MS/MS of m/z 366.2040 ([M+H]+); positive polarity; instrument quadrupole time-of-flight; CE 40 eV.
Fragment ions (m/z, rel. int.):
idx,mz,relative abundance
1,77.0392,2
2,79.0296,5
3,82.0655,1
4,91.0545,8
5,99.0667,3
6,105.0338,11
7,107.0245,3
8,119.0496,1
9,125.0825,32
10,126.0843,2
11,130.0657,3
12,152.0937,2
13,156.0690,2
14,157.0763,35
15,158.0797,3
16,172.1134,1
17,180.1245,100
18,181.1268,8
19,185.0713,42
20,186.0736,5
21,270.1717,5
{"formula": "C19H23N7O", "smiles": "Cn1[nH]c(C2CCN(C(=O)c3ccc(Cn4cccn4)cc3)CC2)nc1=N"}
